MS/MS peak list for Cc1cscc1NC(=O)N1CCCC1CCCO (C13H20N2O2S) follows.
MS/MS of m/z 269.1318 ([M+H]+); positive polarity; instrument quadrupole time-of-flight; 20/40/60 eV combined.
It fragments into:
#peak_mz	Abund (%)	Ion
269.1321	44	C13H21N2O2S+
156.1023	100	C8H14NO2+
140.0169	20	C6H6NOS+
138.0916	35	C8H12NO+
130.1231	88	C7H16NO+
114.0553	55	C5H8NO2+
114.0378	51	C5H8NS+
113.0966	34	C7H13O+
110.0967	13	C7H12N+
95.0860	44	C7H11+
71.0497	12	C4H7O+
70.0658	27	C4H8N+
